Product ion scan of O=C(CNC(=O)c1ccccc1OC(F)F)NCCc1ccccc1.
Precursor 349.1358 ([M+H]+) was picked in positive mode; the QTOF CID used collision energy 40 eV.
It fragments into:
[
81.033; 2
95.029; 6
105.070; 36
117.071; 2
121.028; 3
122.097; 2
123.025; 22
134.097; 2
171.026; 100
]
